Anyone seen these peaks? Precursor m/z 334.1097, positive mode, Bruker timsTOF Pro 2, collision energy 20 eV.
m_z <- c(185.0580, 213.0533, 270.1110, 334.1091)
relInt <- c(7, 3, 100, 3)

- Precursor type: [M+H]+
- Determine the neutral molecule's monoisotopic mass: 333.1010
- Molecular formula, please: C15H18F3NO2S
- Give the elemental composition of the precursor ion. C15H19F3NO2S+
- Loss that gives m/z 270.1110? CH4OS
- What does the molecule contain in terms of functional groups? amide; benzene ring; trifluoromethyl
- What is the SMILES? CC(CNC(=O)C1(c2cccc(C(F)(F)F)c2)CC1)S(C)=O
